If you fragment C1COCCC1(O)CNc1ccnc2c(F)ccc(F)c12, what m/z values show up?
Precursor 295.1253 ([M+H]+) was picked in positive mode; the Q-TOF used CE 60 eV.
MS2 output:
minor [≤ 5 %]: 114.0353; 146.0406 [C9H5FN+]; 193.0587 [C10H7F2N2+]
intermediate [5–30 %]: 77.0393; 107.0294; 134.0405; 138.0281; 155.0600 [C10H7N2+]; 161.0506 [C9H6FN2+]; 166.0483 [C9H6F2N+]; 175.0663 [C10H8FN2+]; 180.0504 [C9H6F2N2+]; 191.0419 [C10H5F2N2+]; 204.0611; 219.0749 [C12H9F2N2+]; 231.0748 [C13H9F2N2+]; 245.0890 [C14H11F2N2+]
dominant [> 30 %]: 165.0396 [C9H5F2N+]; 181.0582 [C9H7F2N2+]
